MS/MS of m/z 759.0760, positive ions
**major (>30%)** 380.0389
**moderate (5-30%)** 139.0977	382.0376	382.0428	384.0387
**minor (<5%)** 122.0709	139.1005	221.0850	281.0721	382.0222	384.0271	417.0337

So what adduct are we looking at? [2M+H]+. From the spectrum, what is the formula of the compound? C15H14ClN5OS2. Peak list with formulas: 139.0977 C6H11N4+, 122.0709 C6H8N3+. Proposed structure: O=C(Cc1csc(-c2ccc(Cl)s2)n1)NCc1nncn1C1CC1. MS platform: Bruker timsTOF Pro 2. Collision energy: 40 eV. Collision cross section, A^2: 250.9.
